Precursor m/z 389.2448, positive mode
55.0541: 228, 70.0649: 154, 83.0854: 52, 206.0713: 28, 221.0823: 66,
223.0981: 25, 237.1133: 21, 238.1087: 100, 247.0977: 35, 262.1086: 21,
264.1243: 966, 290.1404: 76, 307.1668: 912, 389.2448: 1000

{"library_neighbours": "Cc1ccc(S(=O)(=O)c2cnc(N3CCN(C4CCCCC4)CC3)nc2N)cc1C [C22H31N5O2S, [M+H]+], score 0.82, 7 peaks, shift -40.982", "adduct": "[M+H]+", "formula": "C23H28N6", "rdbe": "13", "smiles": "c1cc2c(N3CCNCC3)nc(-c3ccnc(NC4CCCCC4)c3)cc2cn1", "instrument": "Orbitrap ID-X", "collision_energy": "stepped or merged NCE 20/45/60"}
